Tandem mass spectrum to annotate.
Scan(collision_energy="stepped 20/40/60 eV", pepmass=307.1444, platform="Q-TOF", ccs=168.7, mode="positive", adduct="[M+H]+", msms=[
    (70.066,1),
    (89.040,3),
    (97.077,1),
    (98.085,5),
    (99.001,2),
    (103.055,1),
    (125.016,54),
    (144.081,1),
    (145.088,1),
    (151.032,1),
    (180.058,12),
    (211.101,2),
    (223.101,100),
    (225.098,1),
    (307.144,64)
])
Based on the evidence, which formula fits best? C14H19ClN6
Please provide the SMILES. Cn1nnc(CN2CCN(Cc3cccc(Cl)c3)CC2)n1
